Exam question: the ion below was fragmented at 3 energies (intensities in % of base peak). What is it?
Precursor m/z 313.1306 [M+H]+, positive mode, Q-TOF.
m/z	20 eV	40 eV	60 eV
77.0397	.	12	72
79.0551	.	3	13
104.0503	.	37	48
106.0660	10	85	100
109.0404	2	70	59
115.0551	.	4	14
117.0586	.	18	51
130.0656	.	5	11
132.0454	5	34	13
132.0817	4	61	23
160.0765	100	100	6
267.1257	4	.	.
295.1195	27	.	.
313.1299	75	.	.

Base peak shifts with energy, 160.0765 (C10H10NO+) first, then 106.0660 (C7H8N+) at the top of the ramp.
Question: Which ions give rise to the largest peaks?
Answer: 295.1195 C16H15N4O2+; 160.0765 C10H10NO+; 132.0817 C9H10N+; 132.0454 C8H6NO+; 130.0656 C9H8N+; 117.0586 C8H7N+; 115.0551 C9H7+; 109.0404 C5H5N2O+
Question: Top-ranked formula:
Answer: C16H16N4O3
Question: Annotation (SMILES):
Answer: c1(OC)cncc(C(=O)NC2CCN(c3ccccc3)C2=O)n1
